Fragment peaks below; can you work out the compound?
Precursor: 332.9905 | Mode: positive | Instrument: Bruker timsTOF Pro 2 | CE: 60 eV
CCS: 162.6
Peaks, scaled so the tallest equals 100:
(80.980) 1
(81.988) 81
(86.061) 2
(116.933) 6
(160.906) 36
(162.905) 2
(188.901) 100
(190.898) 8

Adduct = [M+H]+
Neutral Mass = 331.9830
Fragments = 188.901 C5H2BrOS+, 160.906 C4H2BrS+, 81.988 C4H2S+
Formula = C11H13BrN2O3S
Groups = amide; morpholine; thiophene; aryl bromide
Name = 4-(5-bromothiophene-3-carbonyl)-N-methylmorpholine-2-carboxamide
Smiles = CNC(=O)C1CN(C(=O)c2csc(Br)c2)CCO1
